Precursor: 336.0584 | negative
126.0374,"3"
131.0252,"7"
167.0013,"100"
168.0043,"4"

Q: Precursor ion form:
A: [M-H]-
Q: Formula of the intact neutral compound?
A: C15H16ClN3O2S
Q: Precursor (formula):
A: C15H15ClN3O2S-
Q: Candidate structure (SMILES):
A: CC(=O)Nc1ccc(Cl)cc1NC(=O)c1cnc(C(C)C)s1
Q: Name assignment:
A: N-(5-chloro-2-acetamidophenyl)-2-(propan-2-yl)-1,3-thiazole-5-carboxamide
Q: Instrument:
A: Bruker timsTOF Pro 2
Q: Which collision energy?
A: 40 eV
Q: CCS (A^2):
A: 180.4
